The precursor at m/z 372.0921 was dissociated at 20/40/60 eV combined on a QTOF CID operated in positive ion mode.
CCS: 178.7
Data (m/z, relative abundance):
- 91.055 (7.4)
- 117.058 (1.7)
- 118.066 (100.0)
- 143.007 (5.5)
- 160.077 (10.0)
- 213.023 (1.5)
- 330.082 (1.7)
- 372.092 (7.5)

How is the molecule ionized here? [M+H]+. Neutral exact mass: 371.0837. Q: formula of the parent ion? C19H16ClFN3O2+. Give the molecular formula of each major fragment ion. 143.007 C7H5ClF+, 118.066 C8H8N+. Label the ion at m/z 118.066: C8H8N+. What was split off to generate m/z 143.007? C12H11N3O2. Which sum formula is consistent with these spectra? C19H15ClFN3O2. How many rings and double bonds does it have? 13. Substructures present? amide, benzene ring, aryl fluoride, aryl chloride. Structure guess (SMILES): c1(Cc2ccc(F)cc2Cl)noc(C2Cc3ccccc3N2C(C)=O)n1.
